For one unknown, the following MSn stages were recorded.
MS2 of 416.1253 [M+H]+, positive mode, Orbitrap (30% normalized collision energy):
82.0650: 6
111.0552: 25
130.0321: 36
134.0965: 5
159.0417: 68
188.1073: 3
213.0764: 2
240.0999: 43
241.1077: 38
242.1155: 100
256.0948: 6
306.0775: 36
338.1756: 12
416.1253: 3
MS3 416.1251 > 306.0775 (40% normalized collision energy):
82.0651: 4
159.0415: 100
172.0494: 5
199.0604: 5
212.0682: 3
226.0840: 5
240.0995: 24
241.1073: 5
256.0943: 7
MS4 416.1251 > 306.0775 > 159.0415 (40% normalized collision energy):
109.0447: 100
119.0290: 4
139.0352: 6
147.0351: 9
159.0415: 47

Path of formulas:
C18H21F3N3O3S+ -(C5H6N2O)-> C13H15F3NO2S+ -(C5H9NO2S)-> C8H6F3+
1. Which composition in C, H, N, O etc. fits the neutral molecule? C18H20F3N3O3S
2. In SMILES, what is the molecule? c1ccc(C(F)(F)F)cc1CS(=O)(=O)N1CCC(COc2ccc(C)nn2)C1
